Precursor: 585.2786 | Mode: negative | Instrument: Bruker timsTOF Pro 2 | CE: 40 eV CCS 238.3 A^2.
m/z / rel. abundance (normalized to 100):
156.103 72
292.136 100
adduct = [2M-H]-
formula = C16H20FNO3
fragments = 292.136 C16H19FNO3-, 156.103 C8H14NO2-
rdbe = 7
smiles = O=C(Cc1ccc(F)cc1)NC1CCCCCC1C(=O)O
